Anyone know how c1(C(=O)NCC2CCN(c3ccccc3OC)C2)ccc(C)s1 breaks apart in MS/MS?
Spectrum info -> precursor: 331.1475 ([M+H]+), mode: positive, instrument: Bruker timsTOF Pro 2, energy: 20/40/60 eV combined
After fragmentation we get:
Large, 30-100% | 331.148 [C18H23N2O2S+],125.006 [C6H5OS+]
Medium, 5-30% | 176.107 [C11H14NO+],136.076 [C8H10NO+],127.005,121.052 [C7H7NO+],120.045 [C7H6NO+],97.011 [C5H5S+]
Small, 0-5% | 190.123 [C12H16NO+],188.108 [C12H14NO+],138.038 [C7H8NS+],111.026
